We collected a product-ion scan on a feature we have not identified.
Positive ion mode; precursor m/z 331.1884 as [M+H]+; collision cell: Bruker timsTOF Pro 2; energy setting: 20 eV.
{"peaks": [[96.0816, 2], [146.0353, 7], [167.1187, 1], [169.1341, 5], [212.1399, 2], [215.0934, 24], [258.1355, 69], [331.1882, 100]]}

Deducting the [M+H]+ adduct from the precursor gives 331.1884 - 1.0073 = 330.1811 Da.
Mass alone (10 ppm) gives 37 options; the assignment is C16H22N6O2, error +2.1 ppm, RDBE 9.
Key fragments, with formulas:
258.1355 C13H16N5O+, loss of C3H7NO
215.0934 C11H11N4O+, loss of C5H12N2O
169.1341 C9H17N2O+, loss of C7H6N4O
146.0353 C7H4N3O+, loss of C9H19N3O
Rough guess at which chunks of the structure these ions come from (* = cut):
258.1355 *CN1CCC(NC(=O)c2cnn3ccncc23)CC1
169.1341 *C1CCN(CC(=O)N(C)C)CC1
146.0353 *C(=O)c1cnn2ccncc12
Formula C16H22N6O2 - structure CN(C)C(=O)CN1CCC(NC(=O)c2cnn3ccncc23)CC1.
